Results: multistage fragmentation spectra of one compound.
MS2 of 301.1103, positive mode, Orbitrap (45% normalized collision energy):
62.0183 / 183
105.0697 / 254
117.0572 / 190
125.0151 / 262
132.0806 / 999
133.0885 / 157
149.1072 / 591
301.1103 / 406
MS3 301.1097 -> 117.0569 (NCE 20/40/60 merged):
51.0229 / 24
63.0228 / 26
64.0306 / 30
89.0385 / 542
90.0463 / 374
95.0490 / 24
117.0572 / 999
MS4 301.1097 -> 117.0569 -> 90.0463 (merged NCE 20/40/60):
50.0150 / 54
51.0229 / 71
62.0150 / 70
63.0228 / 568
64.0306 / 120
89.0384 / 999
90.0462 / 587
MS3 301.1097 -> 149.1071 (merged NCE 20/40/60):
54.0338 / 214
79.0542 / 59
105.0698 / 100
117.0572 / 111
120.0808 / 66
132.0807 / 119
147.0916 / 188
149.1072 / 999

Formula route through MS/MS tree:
C17H18ClN2O+ -(C9H11ClNO)-> C8H7N+ -(CHN)-> C7H6+
C17H18ClN2O+ -(C8H5ClO)-> C9H13N2+
1. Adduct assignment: [M+H]+
2. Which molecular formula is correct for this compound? C17H17ClN2O
3. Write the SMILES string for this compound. O=C(Cc1ccc(Cl)cc1)NCc1cncc(C2CC2)c1
